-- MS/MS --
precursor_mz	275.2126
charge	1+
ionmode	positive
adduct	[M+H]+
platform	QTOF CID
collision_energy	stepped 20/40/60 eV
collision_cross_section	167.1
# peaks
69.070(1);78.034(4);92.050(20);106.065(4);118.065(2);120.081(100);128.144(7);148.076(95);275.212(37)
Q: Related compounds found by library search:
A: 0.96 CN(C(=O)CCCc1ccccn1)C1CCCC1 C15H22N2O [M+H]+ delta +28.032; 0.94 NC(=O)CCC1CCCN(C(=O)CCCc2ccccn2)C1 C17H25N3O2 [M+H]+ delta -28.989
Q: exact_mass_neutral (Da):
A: 274.2045
Q: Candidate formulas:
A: C17H26N2O (+3.0 ppm), C10H23FN8 (+8.6 ppm), C14H30N2OS (-9.3 ppm); 6 CHNOPSFCl formulas within 10 ppm
Q: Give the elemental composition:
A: C17H26N2O
Q: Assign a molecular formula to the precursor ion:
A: C17H27N2O+
Q: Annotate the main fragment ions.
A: 148.076 C9H10NO+, 128.144 C8H18N+, 120.081 C8H10N+, 106.065 C7H8N+, 92.050 C6H6N+, 78.034 C5H4N+
Q: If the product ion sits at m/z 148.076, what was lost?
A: C8H17N
Q: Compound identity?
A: 1-[2-(propan-2-yl)piperidin-1-yl]-4-(pyridin-2-yl)butan-1-one
Q: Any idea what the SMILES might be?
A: CC(C)C1CCCCN1C(=O)CCCc1ccccn1
